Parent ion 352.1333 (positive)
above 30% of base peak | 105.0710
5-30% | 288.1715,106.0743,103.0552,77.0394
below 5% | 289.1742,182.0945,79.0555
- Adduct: [M+H]+
- What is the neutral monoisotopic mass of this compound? 351.1253
- Chemical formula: C16H21N3O4S
- Annotate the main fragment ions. 105.0710 C8H9+; 103.0552 C8H7+; 77.0394 C6H5+
- Informative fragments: 77.0394 = phenyl
- Which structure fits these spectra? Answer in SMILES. o1nc(C)nc1C1CN(S(=O)(=O)Cc2cccc(C)c2)CC(C)O1
- Which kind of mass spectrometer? Bruker timsTOF Pro 2
- Collision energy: stepped 20/40/60 eV
- CCS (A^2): 175.0
